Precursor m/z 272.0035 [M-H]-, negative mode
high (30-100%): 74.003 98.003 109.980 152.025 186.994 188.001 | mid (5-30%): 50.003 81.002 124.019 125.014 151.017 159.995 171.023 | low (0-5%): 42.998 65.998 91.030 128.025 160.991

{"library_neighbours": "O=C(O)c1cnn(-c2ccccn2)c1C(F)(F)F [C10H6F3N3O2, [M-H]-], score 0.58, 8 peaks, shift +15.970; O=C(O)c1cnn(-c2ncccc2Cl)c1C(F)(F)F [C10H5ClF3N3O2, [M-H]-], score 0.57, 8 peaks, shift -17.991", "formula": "C10H6ClF2N3O2", "rdbe": "8", "smiles": "O=C(O)c1cnn(-c2ncccc2Cl)c1C(F)F", "instrument": "Orbitrap ID-X", "collision_energy": "NCE 60%"}
